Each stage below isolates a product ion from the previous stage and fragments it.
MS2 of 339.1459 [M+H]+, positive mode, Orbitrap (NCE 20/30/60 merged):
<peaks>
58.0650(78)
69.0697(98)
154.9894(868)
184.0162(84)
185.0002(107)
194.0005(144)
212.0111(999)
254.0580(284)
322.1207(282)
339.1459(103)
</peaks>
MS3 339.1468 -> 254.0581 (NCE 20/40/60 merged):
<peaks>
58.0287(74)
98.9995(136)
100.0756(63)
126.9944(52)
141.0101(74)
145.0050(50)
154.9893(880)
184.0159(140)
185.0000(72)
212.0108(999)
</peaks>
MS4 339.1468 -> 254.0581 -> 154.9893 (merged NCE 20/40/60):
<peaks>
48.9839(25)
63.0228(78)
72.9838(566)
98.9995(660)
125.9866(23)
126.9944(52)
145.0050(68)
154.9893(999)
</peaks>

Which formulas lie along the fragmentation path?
C17H24ClN2O3+ -(C5H11N)-> C12H13ClNO3+ -(C5H9NO)-> C7H4ClO2+
FORMULA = C17H23ClN2O3
SMILES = O(CC(=O)N(C(C)C)C1CCCC1)c1ccc(Cl)cc1C(N)=O
